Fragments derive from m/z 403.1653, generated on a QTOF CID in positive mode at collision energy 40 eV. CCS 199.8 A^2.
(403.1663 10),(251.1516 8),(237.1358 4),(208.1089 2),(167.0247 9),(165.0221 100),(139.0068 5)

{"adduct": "[M+H]+", "neutral_mass": "402.1571", "formula": "C19H23ClN6O2", "groups": "amide, methoxy, tertiary amine, pyridine, piperidine, imidazole, pyrazole", "smiles": "c1cc(Cl)cn2cc(CN3CCCC(c4n[nH]cc4NC(=O)COC)C3)nc12", "name": "N-{3-[1-({6-chloroimidazo[1,2-a]pyridin-2-yl}methyl)piperidin-3-yl]-1H-pyrazol-4-yl}-2-methoxyacetamide"}
